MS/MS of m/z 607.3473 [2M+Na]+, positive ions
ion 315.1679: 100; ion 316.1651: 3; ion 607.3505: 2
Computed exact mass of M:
292.1787
What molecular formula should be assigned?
C16H24N2O3
MS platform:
Bruker timsTOF Pro 2
Energy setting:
20/40/60 eV combined
CCS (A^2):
268.4
